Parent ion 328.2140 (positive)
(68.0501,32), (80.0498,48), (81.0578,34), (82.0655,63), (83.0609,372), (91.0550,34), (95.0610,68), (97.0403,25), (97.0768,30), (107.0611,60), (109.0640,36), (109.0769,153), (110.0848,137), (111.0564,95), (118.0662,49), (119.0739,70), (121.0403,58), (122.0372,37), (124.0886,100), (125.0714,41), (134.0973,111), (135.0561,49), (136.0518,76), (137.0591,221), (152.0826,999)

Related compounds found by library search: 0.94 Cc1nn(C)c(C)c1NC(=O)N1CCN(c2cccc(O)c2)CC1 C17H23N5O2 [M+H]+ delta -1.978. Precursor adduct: [M+H]+. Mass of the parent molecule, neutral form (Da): 327.2059. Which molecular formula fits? C18H25N5O. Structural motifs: aniline nitrogen; urea; benzene ring; piperazine; pyrazole. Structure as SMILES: Cc1ccccc1N1CCN(C(=O)Nc2c(C)nn(C)c2C)CC1. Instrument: Bruker timsTOF Pro 2. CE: 60 eV. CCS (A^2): 191.7.
